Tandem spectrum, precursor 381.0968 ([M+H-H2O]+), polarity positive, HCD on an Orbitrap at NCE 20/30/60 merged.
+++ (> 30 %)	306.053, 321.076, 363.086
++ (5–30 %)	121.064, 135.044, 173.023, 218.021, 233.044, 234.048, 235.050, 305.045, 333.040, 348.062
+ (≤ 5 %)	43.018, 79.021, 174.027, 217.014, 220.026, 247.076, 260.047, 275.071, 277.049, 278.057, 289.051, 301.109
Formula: C21H18O8
Smiles: COc1cccc2c1C(=O)c1c(O)c3c(c(O)c1C2=O)CC(O)(C(C)=O)CC3O
Name: Daunomycinone
Main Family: Streptomycetaceae
